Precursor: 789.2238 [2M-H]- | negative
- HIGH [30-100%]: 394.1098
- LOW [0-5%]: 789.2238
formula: C18H17N7O2S
instrument: Bruker timsTOF Pro 2
collision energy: 20 eV
ccs: 262.5
